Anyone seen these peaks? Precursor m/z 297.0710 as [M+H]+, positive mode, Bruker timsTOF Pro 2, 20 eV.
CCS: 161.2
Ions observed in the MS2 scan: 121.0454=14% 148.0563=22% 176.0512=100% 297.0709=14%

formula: C13H13FN2O3S
groups: sulfonamide, benzene ring, aryl fluoride
smiles: O=S1(=O)CCCN1Cc1coc(-c2cccc(F)c2)n1
